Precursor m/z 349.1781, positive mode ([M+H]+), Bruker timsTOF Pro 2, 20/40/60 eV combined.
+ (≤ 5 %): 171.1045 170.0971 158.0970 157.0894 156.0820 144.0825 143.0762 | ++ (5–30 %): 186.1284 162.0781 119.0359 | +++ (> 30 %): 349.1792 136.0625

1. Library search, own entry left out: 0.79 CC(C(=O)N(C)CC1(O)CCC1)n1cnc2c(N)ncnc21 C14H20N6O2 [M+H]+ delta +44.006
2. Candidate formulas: C18H33ClS2 (-1.1 ppm), C19H20N6O (+2.8 ppm), C13H22F2N6O3 (-3.8 ppm), C14H26FN4O3P (-5.3 ppm), C21H29ClS (+8.5 ppm); 52 CHNOPSFCl formulas within 10 ppm
3. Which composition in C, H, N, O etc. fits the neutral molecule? C19H20N6O
4. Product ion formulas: 186.1284 C13H16N+; 162.0781 C7H8N5+; 157.0894 C11H11N+; 136.0625 C5H6N5+; 119.0359 C5H3N4+
5. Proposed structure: c12ncnc(N)c1ncn2C(C)C(=O)Nc1ccc2c(c1)C=CCCC2
6. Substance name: 2-(6-amino-9H-purin-9-yl)-N-{6,7-dihydro-5H-benzo[7]annulen-2-yl}propanamide
